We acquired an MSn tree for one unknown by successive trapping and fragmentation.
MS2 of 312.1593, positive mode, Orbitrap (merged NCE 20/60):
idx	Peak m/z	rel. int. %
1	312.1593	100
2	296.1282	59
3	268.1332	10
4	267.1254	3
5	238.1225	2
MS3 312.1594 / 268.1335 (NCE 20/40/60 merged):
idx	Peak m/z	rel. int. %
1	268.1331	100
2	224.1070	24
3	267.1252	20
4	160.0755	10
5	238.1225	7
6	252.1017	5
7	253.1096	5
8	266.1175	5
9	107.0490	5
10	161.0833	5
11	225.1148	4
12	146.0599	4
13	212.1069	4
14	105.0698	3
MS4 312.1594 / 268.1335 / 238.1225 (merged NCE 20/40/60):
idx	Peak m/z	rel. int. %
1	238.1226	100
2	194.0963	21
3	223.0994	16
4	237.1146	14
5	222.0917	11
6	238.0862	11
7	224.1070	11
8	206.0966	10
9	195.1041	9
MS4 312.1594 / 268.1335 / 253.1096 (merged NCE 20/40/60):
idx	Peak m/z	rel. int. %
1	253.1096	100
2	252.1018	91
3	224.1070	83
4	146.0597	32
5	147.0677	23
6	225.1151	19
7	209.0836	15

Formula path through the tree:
C19H22NO3+, minus C2H4O gives C17H18NO2+, minus CH2O gives C16H16NO+
C19H22NO3+, minus C2H4O gives C17H18NO2+, minus CH3 gives C16H15NO2+
1. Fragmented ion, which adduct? [M+H]+
2. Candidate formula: C19H21NO3
3. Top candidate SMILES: C(C1=NCCc2cc(OC)ccc21)c1ccc(OC)c(OC)c1
4. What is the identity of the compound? 1-(3,4-dimethoxybenzyl)-6-methoxy-3,4-dihydroisoquinoline
